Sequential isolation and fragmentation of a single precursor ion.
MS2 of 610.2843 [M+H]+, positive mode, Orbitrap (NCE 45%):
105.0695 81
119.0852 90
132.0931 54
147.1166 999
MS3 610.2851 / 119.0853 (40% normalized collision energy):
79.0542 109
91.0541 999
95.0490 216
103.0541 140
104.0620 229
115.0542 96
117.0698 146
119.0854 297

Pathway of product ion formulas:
C35H40N5O3S+, minus C26H29N5O3S gives C9H11+
1. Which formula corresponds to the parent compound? C35H39N5O3S
2. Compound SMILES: CCn1c(CCCc2ccc(-c3ccc(NS(=O)(=O)c4ccccc4)cn3)cc2)nn(Cc2ccc(C(C)(C)C)cc2)c1=O
